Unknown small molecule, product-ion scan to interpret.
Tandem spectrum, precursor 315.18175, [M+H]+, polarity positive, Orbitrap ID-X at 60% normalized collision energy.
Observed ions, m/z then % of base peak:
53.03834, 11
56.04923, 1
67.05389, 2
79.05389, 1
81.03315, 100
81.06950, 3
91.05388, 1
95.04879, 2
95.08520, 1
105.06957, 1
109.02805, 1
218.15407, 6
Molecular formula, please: C17H22N4O2
Translate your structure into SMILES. O=C(c1ccc(Cn2ccnn2)o1)N1CCC2(CCCC2)CC1
